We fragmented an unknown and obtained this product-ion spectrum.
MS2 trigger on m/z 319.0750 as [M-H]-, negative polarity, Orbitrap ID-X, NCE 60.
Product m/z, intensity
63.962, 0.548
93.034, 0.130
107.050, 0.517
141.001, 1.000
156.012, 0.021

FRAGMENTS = 141.001 C6H5O2S-, 107.050 C7H7O-, 93.034 C6H5O-, 63.962 O2S-
FORMULA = C15H16N2O4S
RDBE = 9
SMILES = Cc1ccccc1OCC(=O)NNS(=O)(=O)c1ccccc1
